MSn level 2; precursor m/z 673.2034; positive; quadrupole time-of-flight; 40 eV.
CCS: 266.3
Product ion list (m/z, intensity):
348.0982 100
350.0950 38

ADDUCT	[2M+Na]+
FORMULA	C16H20ClNO4
RDBE	7
